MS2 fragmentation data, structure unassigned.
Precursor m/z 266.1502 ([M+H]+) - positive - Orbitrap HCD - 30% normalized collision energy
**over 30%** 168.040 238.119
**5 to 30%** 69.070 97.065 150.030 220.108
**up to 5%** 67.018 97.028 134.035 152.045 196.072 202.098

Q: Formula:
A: C13H19N3O3
Q: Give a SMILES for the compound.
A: CCOC(=O)c1[nH]nc(NC(=O)C(C)C2CC2)c1C
